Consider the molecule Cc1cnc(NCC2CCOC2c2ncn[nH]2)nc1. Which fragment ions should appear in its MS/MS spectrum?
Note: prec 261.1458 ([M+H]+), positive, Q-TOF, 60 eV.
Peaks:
Peak;m/e;Height;Annotation
1;78.034;7;C5H4N+
2;80.050;7;C5H6N+
3;81.045;4;C4H5N2+
4;82.041;6;C3H4N3+
5;83.049;7;C5H7O+
6;93.045;82;C5H5N2+
7;95.061;22;C5H7N2+
8;96.020;5;C3H2N3O+
9;107.048;7;
10;110.072;6;C5H8N3+
11;120.056;4;C6H6N3+
12;122.072;100;C6H8N3+
